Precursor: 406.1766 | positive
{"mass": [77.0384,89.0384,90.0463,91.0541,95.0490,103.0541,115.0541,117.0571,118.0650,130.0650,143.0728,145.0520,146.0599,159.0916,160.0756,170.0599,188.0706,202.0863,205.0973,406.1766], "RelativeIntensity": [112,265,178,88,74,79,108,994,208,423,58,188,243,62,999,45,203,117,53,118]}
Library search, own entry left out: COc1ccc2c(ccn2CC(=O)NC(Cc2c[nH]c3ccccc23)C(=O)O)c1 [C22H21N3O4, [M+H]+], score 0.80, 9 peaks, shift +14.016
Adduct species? [M+H]+
Candidate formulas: C14H25FN7O4P (+0.9 ppm), C23H23N3O4 (+1.2 ppm), C13H21F2N9O4 (+2.1 ppm), C24H19N7 (-2.1 ppm); 59 CHNOPSFCl formulas within 5 ppm
Which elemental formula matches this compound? C23H23N3O4
Formula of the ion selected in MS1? C23H24N3O4+
Which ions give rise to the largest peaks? 202.0863 C12H12NO2+, 188.0706 C11H10NO2+, 160.0756 C10H10NO+, 146.0599 C9H8NO+, 145.0520 C9H7NO+, 130.0650 C9H8N+, 118.0650 C8H8N+, 117.0571 C8H7N+
Top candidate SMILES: COc1ccc2c(ccn2CCC(=O)NC(Cc2c[nH]c3ccccc23)C(=O)O)c1
Which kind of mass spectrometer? Orbitrap ID-X, MSn scans merged into one pseudo-MS2
Which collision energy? NCE 20/30/40/60 merged
